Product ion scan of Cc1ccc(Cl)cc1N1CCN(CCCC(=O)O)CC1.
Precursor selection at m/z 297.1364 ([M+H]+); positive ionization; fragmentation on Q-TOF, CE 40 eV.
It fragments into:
strong (>30%): 87.044 [C4H7O2+] 112.076 [C6H10NO+] 133.089 [C9H11N+] 168.058 [C9H11ClN+] 208.077
medium (5-30%): 118.066 [C8H8N+] 132.082 [C9H10N+] 211.101 [C11H16ClN2+]
CCS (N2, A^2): 172.6
